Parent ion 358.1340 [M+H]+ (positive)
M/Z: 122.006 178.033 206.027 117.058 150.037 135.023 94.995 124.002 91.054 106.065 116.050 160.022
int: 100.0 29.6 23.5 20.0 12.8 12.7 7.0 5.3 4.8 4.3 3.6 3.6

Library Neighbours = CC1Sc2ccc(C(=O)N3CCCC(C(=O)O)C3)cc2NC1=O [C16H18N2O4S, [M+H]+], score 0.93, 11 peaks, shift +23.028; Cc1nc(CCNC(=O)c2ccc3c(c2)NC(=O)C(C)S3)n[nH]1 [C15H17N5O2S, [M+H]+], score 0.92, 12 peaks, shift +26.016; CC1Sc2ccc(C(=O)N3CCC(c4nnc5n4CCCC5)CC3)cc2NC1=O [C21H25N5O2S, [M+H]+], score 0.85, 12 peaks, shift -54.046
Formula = C17H19N5O2S
Rdbe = 11
Groups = amide, lactam, thioether, benzene ring, pyrrolidine
Smiles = Cc1nc(C2CCN(C(=O)c3ccc4c(c3)NC(=O)C(C)S4)C2)n[nH]1
Instrument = Bruker timsTOF Pro 2
Collision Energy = 60 eV
Ccs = 191.3
